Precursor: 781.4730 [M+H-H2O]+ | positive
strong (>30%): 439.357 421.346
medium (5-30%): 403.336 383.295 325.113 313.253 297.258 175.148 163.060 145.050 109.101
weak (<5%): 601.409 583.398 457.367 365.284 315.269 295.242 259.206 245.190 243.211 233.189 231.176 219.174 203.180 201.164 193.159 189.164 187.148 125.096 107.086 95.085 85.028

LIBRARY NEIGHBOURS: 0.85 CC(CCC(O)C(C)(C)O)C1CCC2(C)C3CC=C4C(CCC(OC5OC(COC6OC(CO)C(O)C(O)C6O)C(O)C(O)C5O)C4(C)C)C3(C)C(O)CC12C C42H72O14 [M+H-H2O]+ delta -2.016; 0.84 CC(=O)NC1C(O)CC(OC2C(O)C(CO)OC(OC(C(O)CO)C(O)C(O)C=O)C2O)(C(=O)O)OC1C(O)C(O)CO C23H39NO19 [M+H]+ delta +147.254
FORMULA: C42H70O14
PRECURSOR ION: C42H69O13+
FRAGMENTS: 439.357 C30H47O2+; 421.346 C30H45O+; 403.336 C30H43+; 145.050 C6H9O4+; 109.101 C8H13+
CLASS: Steroidal glycosides
SMILES: CC(=CCCC(CO)C1CCC2(C)C3CCC4C(C)(C)C(OC5OC(CO)C(O)C(O)C5O)CC(O)C45CC35CCC12C)COC1OC(CO)C(O)C(O)C1O
INSTRUMENT: Orbitrap ID-X
COLLISION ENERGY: 15% (normalized)
